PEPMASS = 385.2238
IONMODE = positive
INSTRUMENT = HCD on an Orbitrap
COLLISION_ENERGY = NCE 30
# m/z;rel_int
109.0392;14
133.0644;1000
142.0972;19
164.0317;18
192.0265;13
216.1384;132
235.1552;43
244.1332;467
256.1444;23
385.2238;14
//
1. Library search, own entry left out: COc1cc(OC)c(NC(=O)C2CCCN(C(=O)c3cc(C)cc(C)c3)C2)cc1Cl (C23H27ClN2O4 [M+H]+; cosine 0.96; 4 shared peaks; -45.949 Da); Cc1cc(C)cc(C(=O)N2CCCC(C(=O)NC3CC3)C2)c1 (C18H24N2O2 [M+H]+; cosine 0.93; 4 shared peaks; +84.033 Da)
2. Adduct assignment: [M+H]+
3. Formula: C21H28N4O3
4. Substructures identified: amide; methoxy; benzene ring; piperidine; pyrazole
5. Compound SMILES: COCCn1ccc(NC(=O)C2CCCN(C(=O)c3cc(C)cc(C)c3)C2)n1
6. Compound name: 1-(3,5-dimethylbenzoyl)-N-[1-(2-methoxyethyl)-1H-pyrazol-3-yl]piperidine-3-carboxamide
